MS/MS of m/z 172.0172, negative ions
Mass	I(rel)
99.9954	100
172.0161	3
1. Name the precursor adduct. [M-H]-
2. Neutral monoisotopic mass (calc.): 173.0244
3. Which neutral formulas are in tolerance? C7H8ClNO2 (+0.7 ppm), C6H8NO3P (+1.7 ppm), C5H4FN3O3 (+4.7 ppm)
4. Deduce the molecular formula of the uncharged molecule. C7H8ClNO2
5. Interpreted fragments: 99.9954 C4H3ClN-
6. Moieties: carboxylic acid, aryl chloride
7. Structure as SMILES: CCn1cc(Cl)cc1C(=O)O
8. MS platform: Orbitrap ID-X
9. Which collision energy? NCE 20%
